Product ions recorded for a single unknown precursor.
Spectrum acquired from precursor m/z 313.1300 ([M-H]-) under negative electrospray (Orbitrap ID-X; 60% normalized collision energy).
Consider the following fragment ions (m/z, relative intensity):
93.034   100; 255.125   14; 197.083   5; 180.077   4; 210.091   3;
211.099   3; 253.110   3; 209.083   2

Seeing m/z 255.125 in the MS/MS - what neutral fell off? C2H2O2
Formula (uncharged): C16H18N4O3
Annotated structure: O=C(COc1ccccc1)Nc1cnc(N2CCOCC2)nc1
Can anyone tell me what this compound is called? N-[2-(MORPHOLIN-4-YL)PYRIMIDIN-5-YL]-2-PHENOXYACETAMIDE
